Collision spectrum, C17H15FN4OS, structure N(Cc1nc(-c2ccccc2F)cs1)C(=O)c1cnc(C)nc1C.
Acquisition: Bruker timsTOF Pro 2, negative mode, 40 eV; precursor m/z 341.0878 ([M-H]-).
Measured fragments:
INTENSE (>30%): m/z 158.0068 [C9H4NS-]
MODERATE (5-30%): m/z 81.9759 [C3NS-], 107.0617 [C6H7N2-], 178.0135 [C9H5FNS-]
FAINT (<5%): m/z 213.0138 [C11H5N2OS-]
CCS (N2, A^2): 185.8
